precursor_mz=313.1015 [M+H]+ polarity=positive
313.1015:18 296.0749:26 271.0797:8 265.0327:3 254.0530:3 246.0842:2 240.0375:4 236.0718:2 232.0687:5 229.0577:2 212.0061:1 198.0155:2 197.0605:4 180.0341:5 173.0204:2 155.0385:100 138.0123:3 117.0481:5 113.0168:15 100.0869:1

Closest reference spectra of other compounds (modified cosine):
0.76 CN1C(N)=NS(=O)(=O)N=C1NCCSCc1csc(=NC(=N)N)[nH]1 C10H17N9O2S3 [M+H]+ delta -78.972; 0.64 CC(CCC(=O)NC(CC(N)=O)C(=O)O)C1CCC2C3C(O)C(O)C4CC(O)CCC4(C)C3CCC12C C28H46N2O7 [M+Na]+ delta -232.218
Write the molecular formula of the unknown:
C10H16N8S2
Which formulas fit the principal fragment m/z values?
296.0749 C10H14N7S2+, 271.0797 C9H15N6S2+, 265.0327 C9H9N6S2+, 240.0375 C8H10N5S2+, 232.0687 C7H14N5S2+, 155.0385 C5H7N4S+, 117.0481 C4H9N2S+, 113.0168 C4H5N2S+
Chemical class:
Thiazoles
Substructures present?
nitrile, guanidine, thioether, thiazole
Suggested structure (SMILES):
c1(CSCCNC(=NC)NC#N)csc(N=C(N)N)n1
Common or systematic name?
Tiotidine
Instrument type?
Orbitrap ID-X
Collision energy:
NCE 20%
